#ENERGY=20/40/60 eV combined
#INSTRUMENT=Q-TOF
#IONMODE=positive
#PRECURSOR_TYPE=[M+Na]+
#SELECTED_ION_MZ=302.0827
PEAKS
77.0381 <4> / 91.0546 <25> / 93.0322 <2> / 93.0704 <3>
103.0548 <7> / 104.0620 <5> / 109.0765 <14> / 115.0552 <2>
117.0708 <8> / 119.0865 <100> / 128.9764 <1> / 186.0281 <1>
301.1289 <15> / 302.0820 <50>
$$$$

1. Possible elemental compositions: C14H15ClFN3 (-1.3 ppm), C14H17NO3S (+2.0 ppm), C11H18FNO4S (-2.1 ppm), C9H18ClN5OS (+5.1 ppm); 23 CHNOPSFCl formulas within 10 ppm
2. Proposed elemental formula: C14H17NO3S
3. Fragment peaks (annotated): 119.0865 C9H11+, 117.0708 C9H9+, 104.0620 C8H8+, 103.0548 C8H7+, 91.0546 C7H7+, 77.0381 C6H5+
4. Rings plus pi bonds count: 7
5. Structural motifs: sulfone; benzene ring
6. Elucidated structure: Cc1ccc(C)c(CS(=O)(=O)Cc2cc(C)on2)c1
7. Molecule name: 3-{[(2,5-dimethylphenyl)methanesulfonyl]methyl}-5-methyl-1,2-oxazole
